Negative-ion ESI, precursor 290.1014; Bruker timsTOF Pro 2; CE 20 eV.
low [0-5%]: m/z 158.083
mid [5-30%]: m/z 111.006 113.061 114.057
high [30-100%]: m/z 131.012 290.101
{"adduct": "[M-H]-", "formula": "C13H16F3NO3", "fragments": "131.012 C6H2F3-, 114.057 C5H8NO2-, 113.061 C6H9O2-", "rdbe": "5", "smiles": "COCC(C)(CCO)NC(=O)c1cc(F)c(F)cc1F"}
